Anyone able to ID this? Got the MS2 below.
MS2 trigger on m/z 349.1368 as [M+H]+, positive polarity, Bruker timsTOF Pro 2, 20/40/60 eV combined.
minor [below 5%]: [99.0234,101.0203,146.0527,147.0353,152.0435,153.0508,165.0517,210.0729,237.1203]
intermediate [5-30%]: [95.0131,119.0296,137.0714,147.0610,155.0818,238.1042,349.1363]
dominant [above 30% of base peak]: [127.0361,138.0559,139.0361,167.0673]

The [M+H]+ assignment implies a neutral mass of 349.1368 - 1.0073 = 348.1295 Da.
Of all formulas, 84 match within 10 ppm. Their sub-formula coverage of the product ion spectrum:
C13H16N8O4 +0.2 ppm, 99%
C11H18F2N8OS +0.8 ppm, 100%
C18H18F2N2O3 +2.8 ppm, 100%
Parsimony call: C18H18F2N2O3 (+2.8 ppm, RDBE 10) beats C11H18F2N8OS, which covers the fragments equally but needs more heteroatom kinds.
Explained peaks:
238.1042 C13H14F2NO+, loss of C5H5NO2
167.0673 C10H9F2+, loss of C8H10N2O3
139.0361 C8H5F2+, loss of C10H14N2O3
137.0714 C7H9N2O+, loss of C11H10F2O2
127.0361 C7H5F2+, loss of C11H14N2O3
119.0296 C8H4F+, loss of C10H15FN2O3
95.0131 C5H3O2+, loss of C13H16F2N2O
Result: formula C18H18F2N2O3, SMILES O=C(NCCNC(=O)C1(c2ccc(F)cc2F)CCC1)c1ccco1
